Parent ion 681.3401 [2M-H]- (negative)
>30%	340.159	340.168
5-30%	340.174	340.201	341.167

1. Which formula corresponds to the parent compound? C19H23N3O3
2. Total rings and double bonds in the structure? 10
3. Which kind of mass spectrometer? Bruker timsTOF Pro 2
4. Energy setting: 40 eV
5. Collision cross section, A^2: 266.7
